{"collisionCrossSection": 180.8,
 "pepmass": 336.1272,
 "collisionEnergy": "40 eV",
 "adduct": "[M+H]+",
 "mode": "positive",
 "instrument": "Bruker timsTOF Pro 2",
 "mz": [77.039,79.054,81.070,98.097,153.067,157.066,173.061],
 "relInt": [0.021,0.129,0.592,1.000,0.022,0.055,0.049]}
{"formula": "C17H21NO4S", "fragments": "157.066 C11H9O+; 98.097 C6H12N+; 81.070 C6H9+; 79.054 C6H7+", "groups": "alcohol, methoxy, sulfonamide, benzene ring", "smiles": "COc1ccc(S(=O)(=O)NC2CCCCC2O)c2ccccc12", "name": "N-[(1S,2S)-2-hydroxycyclohexyl]-4-methoxynaphthalene-1-sulfonamide"}
